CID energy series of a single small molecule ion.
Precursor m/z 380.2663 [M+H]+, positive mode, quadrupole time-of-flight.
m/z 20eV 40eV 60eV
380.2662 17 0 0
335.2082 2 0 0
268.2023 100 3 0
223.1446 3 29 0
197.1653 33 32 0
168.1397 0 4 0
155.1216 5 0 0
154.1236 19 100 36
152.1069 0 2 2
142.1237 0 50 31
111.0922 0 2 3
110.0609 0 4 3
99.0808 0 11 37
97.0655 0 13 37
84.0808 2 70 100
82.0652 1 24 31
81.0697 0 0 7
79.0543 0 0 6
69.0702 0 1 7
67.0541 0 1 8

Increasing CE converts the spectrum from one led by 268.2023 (C14H26N3O2+) to one led by 84.0808 (C5H10N+).
- What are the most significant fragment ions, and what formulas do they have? 268.2023 C14H26N3O2+, 223.1446 C12H19N2O2+, 197.1653 C11H21N2O+, 154.1236 C9H16NO+, 142.1237 C8H16NO+, 99.0808 C6H11O+, 97.0655 C6H9O+, 84.0808 C5H10N+
- Neutral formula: C19H33N5O3
- Structure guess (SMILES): O=C(NCC)N1CCC(NC(c2nc(C(C)C)no2)C2CCOCC2)CC1
